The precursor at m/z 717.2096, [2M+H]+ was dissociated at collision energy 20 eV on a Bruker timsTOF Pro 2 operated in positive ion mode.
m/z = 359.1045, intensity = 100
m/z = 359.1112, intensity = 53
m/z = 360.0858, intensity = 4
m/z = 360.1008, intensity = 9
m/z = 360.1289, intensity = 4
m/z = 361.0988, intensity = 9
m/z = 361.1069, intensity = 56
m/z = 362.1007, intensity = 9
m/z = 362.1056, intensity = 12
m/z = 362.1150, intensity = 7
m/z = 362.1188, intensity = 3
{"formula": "C18H16ClFN4O"}
